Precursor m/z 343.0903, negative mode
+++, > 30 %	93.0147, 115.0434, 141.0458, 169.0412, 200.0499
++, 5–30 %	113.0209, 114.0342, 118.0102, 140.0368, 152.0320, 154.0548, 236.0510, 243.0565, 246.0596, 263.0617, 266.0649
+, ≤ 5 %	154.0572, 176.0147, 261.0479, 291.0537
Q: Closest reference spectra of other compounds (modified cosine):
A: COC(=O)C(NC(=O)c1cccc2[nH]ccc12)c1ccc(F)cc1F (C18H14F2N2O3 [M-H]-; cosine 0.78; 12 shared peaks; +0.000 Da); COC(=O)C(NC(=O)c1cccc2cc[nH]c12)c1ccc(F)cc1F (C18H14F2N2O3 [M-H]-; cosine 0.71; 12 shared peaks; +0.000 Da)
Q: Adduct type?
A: [M-H]-
Q: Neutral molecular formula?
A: C18H14F2N2O3
Q: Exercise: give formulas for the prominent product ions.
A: 169.0412 C10H5N2O-; 152.0320 C8H4F2N-; 141.0458 C9H5N2-; 118.0102 C7HFN-; 93.0147 C6H2F-
Q: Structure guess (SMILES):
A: COC(=O)C(NC(=O)c1cccc2[nH]ccc12)c1cc(F)ccc1F
Q: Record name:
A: methyl 2-(2,5-difluorophenyl)-2-[(1H-indol-4-yl)formamido]acetate
Q: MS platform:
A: Bruker timsTOF Pro 2
Q: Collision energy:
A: 60 eV
Q: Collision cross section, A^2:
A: 181.5
